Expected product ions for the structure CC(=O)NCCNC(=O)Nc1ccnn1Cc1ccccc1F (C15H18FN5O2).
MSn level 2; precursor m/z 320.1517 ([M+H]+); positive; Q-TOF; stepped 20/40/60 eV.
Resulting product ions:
83.030(0.072)
86.060(0.199) (C4H8NO+)
87.056(0.024) (C3H7N2O+)
103.087(0.148) (C4H11N2O+)
109.046(1.000) (C7H6F+)
192.094(0.051) (C10H11FN3+)
218.073(0.283) (C11H9FN3O+)
CCS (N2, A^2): 172.0
